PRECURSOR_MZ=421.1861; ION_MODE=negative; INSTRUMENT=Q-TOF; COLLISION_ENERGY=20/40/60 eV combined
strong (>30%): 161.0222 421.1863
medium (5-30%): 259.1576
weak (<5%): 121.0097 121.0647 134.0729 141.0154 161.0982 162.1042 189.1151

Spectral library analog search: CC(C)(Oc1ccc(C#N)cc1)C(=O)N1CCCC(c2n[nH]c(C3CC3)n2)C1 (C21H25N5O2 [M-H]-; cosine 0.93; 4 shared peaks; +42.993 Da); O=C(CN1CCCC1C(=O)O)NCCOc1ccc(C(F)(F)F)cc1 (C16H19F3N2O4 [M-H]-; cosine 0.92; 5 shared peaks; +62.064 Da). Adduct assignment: [M-H]-. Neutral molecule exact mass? 422.1930. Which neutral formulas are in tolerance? C21H25F3N4O2 (+1.0 ppm), C23H26N4O4 (-4.8 ppm), C11H29ClF2N10OS (+7.3 ppm); 136 CHNOPSFCl formulas within 10 ppm. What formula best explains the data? C21H25F3N4O2. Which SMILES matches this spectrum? CC(C)(Oc1ccc(C(F)(F)F)cc1)C(=O)N1CCCC(c2n[nH]c(C3CC3)n2)C1. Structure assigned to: 1-[3-(5-cyclopropyl-1H-1,2,4-triazol-3-yl)piperidin-1-yl]-2-methyl-2-[4-(trifluoromethyl)phenoxy]propan-1-one.
